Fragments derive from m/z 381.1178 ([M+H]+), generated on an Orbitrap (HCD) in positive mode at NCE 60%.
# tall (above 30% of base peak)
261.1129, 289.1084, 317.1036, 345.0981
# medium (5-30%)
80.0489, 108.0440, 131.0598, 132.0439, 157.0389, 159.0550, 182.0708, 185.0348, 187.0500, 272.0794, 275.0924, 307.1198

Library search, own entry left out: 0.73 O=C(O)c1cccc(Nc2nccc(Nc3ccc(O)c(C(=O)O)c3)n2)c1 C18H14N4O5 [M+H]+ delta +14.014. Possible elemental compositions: C10H23F2N4O5PS (+2.7 ppm), C11H17F5N4O5 (-3.6 ppm), C19H16N4O5 (-4.1 ppm), C12H21F4N2O5P (-5.0 ppm); 77 CHNOPSFCl formulas within 5 ppm. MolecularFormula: C19H16N4O5. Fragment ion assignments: 345.0981 C19H13N4O3+, 317.1036 C18H13N4O2+, 289.1084 C17H13N4O+, 261.1129 C16H13N4+, 182.0708 C11H8N3+. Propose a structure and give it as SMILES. O=C(O)Cc1ccc(Nc2nccc(Nc3ccc(O)c(C(=O)O)c3)n2)cc1.
